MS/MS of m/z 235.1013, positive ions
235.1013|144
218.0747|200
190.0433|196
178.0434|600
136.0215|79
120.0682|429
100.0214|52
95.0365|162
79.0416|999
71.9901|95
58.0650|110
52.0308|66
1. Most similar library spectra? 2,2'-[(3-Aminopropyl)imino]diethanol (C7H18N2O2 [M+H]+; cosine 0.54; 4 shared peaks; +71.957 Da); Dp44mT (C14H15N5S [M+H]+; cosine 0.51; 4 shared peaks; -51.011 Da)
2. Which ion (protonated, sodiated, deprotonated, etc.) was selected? [M+H]+
3. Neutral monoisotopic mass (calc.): 234.0939
4. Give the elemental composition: C11H14N4S
5. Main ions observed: 178.0434 C8H8N3S+, 120.0682 C7H8N2+, 79.0416 C5H5N+
6. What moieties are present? pyridine
7. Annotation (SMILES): CC(=NNC(=S)N1CCC1)c1ccccn1
8. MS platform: Orbitrap ID-X, MSn scans merged into one pseudo-MS2
9. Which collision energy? NCE 15/20/40/60 merged
